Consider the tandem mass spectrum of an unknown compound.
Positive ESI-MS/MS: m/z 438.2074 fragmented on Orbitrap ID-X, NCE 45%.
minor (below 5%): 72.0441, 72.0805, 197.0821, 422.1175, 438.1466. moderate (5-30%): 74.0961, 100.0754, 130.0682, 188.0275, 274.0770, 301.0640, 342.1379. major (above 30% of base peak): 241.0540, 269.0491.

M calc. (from [M+H]+): 438.2074 - 1.0073 = 437.2001 Da
Tolerance 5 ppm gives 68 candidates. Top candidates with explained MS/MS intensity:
C23H33Cl2N3O +0.1 ppm, 85%
C22H27N7OS +0.8 ppm, 95%
C17H31N3O10 -1.9 ppm, 88%
The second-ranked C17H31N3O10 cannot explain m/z 130.0682, whereas C22H27N7OS assigns it as C6H12NS+.
The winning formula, C22H27N7OS, shows a +0.8 ppm deviation and RDBE 13.
Explaining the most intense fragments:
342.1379 C17H20N5OS+, loss of C5H8N2
269.0491 C13H9N4OS+, loss of C9H19N3
241.0540 C12H9N4S+, loss of C10H19N3O
130.0682 C6H12NS+, loss of C16H16N6O
100.0754 C5H10NO+, loss of C17H18N6S
Give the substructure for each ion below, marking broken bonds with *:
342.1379 *CCc1nc2c3ccccc3nc(SCC(=O)N(CC)CC)n2n1
269.0491 *CCc1nc2c3ccccc3nc(SCC(*)=O)n2n1
241.0540 *CCc1nc2c3ccccc3nc(SC*)n2n1
100.0754 *C(=O)N(CC)CC
Structure: CCN(CC)C(=O)CSc1nc2ccccc2c2nc(CCn3nc(C)cc3C)nn12 (C22H27N7OS).
